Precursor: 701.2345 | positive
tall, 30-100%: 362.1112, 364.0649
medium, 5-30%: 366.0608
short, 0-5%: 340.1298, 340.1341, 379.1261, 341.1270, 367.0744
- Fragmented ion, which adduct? [2M+Na]+
- Write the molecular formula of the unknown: C18H17N3O4
- MS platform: Bruker timsTOF Pro 2
- Which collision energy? 20 eV
- CCS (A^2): 251.1
